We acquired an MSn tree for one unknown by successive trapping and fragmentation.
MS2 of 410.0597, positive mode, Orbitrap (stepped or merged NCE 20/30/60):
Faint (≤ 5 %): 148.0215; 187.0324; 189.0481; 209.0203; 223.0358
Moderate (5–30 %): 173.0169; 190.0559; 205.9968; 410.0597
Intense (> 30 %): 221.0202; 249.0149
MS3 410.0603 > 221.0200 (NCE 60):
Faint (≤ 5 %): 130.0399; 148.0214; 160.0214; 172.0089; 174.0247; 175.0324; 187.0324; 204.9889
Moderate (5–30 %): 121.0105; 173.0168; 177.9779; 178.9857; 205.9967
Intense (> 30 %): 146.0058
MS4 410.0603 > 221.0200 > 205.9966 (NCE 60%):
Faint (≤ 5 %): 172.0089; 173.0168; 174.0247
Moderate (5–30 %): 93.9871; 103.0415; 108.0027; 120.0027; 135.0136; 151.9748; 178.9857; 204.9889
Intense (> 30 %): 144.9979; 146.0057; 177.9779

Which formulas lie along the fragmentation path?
C18H15F3N3OS2+ -(C8H6F3NO)-> C10H9N2S2+ -(CH3)-> C9H6N2S2+
adduct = [M+H]+
formula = C18H14F3N3OS2
smiles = c1(C(F)(F)F)cccc(NC(=O)CSc2ncnc3sc4c(c23)CCC4)c1
